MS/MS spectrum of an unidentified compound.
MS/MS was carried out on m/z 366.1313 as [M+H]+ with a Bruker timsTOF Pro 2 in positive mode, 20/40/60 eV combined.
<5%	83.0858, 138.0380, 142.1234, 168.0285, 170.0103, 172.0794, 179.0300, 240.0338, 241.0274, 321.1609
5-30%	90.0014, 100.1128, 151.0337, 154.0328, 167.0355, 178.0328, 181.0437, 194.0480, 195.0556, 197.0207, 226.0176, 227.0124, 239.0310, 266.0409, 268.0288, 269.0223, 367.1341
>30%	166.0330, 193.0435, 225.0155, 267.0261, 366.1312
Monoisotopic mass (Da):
365.1232
Write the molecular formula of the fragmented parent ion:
C17H24N3O2S2+
Proposed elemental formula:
C17H23N3O2S2
Rings/DBs:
8
Substructures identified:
amide, thioether, thiophene, pyrimidine
Can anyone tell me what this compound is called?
N-cyclohexyl-2-[({5,6-dimethyl-4-oxo-3H,4H-thieno[2,3-d]pyrimidin-2-yl}methyl)sulfanyl]acetamide
Putative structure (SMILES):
Cc1sc2nc(CSCC(=O)NC3CCCCC3)[nH]c(=O)c2c1C
